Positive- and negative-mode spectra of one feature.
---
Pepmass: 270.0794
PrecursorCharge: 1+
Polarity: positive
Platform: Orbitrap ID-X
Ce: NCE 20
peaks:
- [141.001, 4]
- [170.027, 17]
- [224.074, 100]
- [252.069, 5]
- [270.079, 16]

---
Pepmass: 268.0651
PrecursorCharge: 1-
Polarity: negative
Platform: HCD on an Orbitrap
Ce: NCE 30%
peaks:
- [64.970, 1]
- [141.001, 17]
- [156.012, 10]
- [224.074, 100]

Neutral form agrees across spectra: 269.0721 from 270.0794 as [M+H]+, 269.0724 from 268.0651 as [M-H]-.
- Which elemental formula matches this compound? C12H15NO4S
- Assign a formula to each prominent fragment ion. from the [M+H]+ precursor, 252.069 C12H14NO3S+; 224.074 C11H14NO2S+; 170.027 C7H8NO2S+; 141.001 C6H5O2S+
- Best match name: 1-(phenylsulfonyl)piperidine-3-carboxylic acid
- Compound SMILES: O=C(O)C1CCCN(S(=O)(=O)c2ccccc2)C1
